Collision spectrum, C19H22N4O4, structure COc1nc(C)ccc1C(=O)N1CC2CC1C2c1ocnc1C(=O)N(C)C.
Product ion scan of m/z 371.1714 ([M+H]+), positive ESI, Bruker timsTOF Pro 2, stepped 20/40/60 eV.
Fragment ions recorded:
peak_mz	rel. int.	annotation
92.0503	10.4	C6H6N+
94.0660	2.2	C6H8N+
120.0453	6.5	C7H6NO+
150.0556	100.0	C8H8NO2+
179.0822	2.7	C9H11N2O2+
371.1723	10.9	C19H23N4O4+
CCS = 183.8
